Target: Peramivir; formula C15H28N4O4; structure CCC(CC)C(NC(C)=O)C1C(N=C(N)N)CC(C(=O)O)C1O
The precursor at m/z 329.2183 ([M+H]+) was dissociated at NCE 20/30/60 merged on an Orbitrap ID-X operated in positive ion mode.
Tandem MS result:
**5-30%** 272.066 210.148 [C12H20NO2+] 83.085 [C6H11+] 79.054 [C6H7+] 60.055 [CH6N3+] 60.044 [C2H6NO+] 58.065 [C3H8N+] 55.054 [C4H7+]
**30-100%** 329.218 [C15H29N4O4+] 270.170 [C14H24NO4+] 142.122 [C8H16NO+] 100.112 [C6H14N+]
